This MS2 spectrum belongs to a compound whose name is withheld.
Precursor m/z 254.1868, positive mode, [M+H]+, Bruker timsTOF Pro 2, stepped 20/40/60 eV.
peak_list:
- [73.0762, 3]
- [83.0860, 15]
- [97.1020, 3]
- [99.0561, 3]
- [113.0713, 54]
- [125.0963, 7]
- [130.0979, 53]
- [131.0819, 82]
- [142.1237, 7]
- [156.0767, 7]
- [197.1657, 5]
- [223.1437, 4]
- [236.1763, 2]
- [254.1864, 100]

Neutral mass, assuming [M+H]+: 254.1868 - 1.0073 = 253.1795 Da.
Candidate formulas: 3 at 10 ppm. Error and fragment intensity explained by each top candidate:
C13H23N3O2 +2.0 ppm, 100%
C10H24FN3O3 -2.6 ppm, 4%
C8H24ClN7 +5.3 ppm, 6%
The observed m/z 142.1237 matches C8H16NO+, which is contained in C13H23N3O2 and absent from C8H24ClN7.
Fragments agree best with C13H23N3O2, which has 4 rings plus double bonds and a +2.0 ppm error.
Sub-formulas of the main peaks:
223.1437 C12H19N2O2+, loss of methylamine (CH5N)
197.1657 C11H21N2O+, loss of C2H3NO
156.0767 C6H10N3O2+, loss of C7H14
142.1237 C8H16NO+, loss of C5H8N2O
130.0979 C5H12N3O+, loss of C8H12O
125.0963 C8H13O+, loss of C5H11N3O
113.0713 C5H9N2O+, loss of C8H15NO
83.0860 C6H11+, loss of C7H13N3O2
The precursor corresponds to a C13H23N3O2 species with structure CNC(=O)NC1CN(C(=O)CC(C)(C)C2CC2)C1.
